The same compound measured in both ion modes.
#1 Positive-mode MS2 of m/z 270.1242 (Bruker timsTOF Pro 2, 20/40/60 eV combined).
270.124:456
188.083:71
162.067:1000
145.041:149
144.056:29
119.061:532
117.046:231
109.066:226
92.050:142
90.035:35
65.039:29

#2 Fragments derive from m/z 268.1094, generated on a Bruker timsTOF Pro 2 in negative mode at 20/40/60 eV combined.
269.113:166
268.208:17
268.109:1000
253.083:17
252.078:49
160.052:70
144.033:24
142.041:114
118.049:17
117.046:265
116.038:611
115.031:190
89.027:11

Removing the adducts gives 269.1169 from 270.1242 as [M+H]+; 269.1167 from 268.1094 as [M-H]-.
{"formula": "C15H15N3O2", "fragments": "from the [M+H]+ precursor, 162.067 C8H8N3O+, 145.041 C8H5N2O+, 119.061 C7H7N2+, 117.046 C7H5N2+, 109.066 C7H9O+", "smiles": "Cc1ccc(C(C)NC(=O)c2ccc3[nH]cnc3c2)o1"}
